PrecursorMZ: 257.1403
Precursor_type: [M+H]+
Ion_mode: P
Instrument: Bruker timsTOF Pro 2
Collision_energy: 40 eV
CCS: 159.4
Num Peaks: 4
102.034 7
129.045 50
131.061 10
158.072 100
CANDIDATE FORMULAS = C6H18ClFN8 (+1.3 ppm), C14H16N4O (+2.4 ppm), C13H20O5 (+7.6 ppm); 14 CHNOPSFCl formulas within 10 ppm
FORMULA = C14H16N4O
FRAGMENTS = 158.072 C9H8N3+, 131.061 C8H7N2+, 129.045 C8H5N2+
SMILES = O=C(CNc1cnc2ccccc2n1)N1CCCC1
